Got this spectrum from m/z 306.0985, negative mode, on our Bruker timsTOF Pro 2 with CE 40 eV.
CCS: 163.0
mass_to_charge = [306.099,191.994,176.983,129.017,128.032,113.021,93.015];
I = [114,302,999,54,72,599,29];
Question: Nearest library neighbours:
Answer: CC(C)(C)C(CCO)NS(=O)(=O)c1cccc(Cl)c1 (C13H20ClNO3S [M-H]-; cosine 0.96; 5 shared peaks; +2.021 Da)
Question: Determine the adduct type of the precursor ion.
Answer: [M-H]-
Question: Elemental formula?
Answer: C13H19F2NO3S
Question: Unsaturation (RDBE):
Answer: 4
Question: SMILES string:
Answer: CC(C)(C)C(CCO)NS(=O)(=O)c1ccc(F)c(F)c1
